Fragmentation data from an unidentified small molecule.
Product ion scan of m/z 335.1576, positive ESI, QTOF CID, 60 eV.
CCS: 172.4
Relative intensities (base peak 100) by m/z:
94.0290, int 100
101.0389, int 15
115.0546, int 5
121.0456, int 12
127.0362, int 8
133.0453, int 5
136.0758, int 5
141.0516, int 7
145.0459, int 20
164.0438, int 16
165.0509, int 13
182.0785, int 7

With [M+H]+ as the ion type, we get M = 335.1576 - 1.0073 = 334.1503.
Mass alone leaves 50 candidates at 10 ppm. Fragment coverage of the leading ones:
C18H20F2N2O2 +3.1 ppm, 100%
C21H19FN2O +6.5 ppm, 76%
C11H17F3N8O +7.7 ppm, 91%
Selected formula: C18H20F2N2O2 (error +3.1 ppm, RDBE 9).
Fragment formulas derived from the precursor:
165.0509 C10H7F2+, loss of C8H14N2O2
164.0438 C10H6F2+, loss of C8H15N2O2
127.0362 C7H5F2+, loss of C11H16N2O2
101.0389 C8H5+, loss of C10H16F2N2O2
94.0290 C5H4NO+, loss of C13H17F2NO
Fragments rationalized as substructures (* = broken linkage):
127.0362 *C(*)c1cc(F)ccc1F
94.0290 *C(=O)c1cccn1*
In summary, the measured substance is CC(C)n1cccc1C(=O)N1CC(O)CC1c1cc(F)ccc1F, of composition C18H20F2N2O2.
